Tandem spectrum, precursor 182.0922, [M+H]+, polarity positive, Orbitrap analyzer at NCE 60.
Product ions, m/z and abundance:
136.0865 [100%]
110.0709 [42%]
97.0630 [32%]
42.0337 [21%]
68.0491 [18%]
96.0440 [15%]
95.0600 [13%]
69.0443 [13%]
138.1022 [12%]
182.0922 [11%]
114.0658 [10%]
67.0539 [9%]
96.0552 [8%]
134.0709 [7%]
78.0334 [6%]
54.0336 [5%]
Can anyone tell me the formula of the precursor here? C8H12N3O2+. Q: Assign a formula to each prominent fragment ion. 138.1022 C7H12N3+, 136.0865 C7H10N3+, 110.0709 C5H8N3+, 97.0630 C4H7N3+, 95.0600 C5H7N2+. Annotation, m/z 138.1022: C7H12N3+. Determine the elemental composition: C8H11N3O2. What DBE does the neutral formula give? 5. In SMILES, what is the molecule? Cc1nc2n(n1)CC(C(=O)O)CC2.
